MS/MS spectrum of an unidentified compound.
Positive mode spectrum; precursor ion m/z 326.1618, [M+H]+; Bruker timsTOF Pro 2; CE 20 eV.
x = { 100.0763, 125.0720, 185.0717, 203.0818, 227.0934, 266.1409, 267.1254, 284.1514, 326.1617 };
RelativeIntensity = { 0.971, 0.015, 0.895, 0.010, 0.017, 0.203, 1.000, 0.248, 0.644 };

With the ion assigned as [M+H]+, the free molecule has mass 326.1618 - 1.0073 = 325.1545.
Mass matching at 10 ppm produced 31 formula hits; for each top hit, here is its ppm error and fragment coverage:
C14H20FN5O3 -1.5 ppm, 100%
C17H19N5O2 +2.0 ppm, 100%
C9H23N7O4S +4.0 ppm, 100%
Parsimony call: C17H19N5O2 (+2.0 ppm, RDBE 11) beats C14H20FN5O3, which covers the fragments equally but needs more heteroatom kinds.
Product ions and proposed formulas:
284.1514 C15H18N5O+, loss of ketene (C2H2O)
267.1254 C15H15N4O+, loss of C2H5NO
266.1409 C15H16N5+, loss of C2H4O2
100.0763 C5H10NO+, loss of C12H10N4O
So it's CC(=O)NC(C)(C)c1noc(-c2[nH]nc(-c3ccccc3)c2C)n1, which fits C17H19N5O2.
